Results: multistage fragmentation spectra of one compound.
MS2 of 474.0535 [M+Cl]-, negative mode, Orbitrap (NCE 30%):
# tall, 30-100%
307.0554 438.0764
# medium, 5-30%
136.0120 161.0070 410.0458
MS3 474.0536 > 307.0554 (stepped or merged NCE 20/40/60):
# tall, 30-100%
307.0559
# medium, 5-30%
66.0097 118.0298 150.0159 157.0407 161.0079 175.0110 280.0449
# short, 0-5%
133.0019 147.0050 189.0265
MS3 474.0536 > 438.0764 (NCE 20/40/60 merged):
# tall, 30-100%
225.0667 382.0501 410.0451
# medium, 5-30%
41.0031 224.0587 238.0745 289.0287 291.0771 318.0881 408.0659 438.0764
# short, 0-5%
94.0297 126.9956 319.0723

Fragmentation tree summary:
C21H17ClN3O6S- -(C4H6ClNO4)-> C17H11N2O2S-
C21H17ClN3O6S- -(ClH)-> C21H16N3O6S-
Q: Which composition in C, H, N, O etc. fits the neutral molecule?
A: C21H17N3O6S
Q: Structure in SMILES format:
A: CN1C(=O)c2cc(S(=O)(=O)Nc3ccc4c(c3)OCCO4)ccc2Oc2cccnc21
